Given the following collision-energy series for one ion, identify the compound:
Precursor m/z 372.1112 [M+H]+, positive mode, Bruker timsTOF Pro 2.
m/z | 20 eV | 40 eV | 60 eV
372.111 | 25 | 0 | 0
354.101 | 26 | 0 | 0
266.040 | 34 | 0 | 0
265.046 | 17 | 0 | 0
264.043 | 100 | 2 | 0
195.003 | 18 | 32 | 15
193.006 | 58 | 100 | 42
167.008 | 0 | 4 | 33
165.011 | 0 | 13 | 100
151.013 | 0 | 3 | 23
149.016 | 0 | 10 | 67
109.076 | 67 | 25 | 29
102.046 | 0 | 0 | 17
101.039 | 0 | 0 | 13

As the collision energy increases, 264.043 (C13H11ClNO3+) gives way to 165.011 (C9H6ClO+) as the dominant ion.
- Which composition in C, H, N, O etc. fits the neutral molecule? C19H18ClN3O3
- SMILES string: Cc1ccnc(NC(=O)CN(C)C(=O)C2=Cc3cc(Cl)ccc3OC2)c1
